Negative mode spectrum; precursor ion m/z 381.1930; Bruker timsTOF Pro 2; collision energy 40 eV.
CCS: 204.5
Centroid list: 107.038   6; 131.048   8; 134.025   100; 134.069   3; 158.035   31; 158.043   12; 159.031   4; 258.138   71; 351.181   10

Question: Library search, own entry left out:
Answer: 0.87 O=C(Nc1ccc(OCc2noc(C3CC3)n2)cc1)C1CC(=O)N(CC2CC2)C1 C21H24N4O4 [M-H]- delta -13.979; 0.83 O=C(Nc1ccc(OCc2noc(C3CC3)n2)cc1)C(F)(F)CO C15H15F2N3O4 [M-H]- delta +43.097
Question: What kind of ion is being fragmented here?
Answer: [M-H]-
Question: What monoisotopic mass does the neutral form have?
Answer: 382.2005
Question: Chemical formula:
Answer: C21H26N4O3
Question: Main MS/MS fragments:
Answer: 351.181 C20H23N4O2-, 158.035 C8H4N3O-, 134.025 C7H4NO2-
Question: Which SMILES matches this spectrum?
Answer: O=C(CC1CC2CCC(C1)N2)Nc1ccc(OCc2noc(C3CC3)n2)cc1
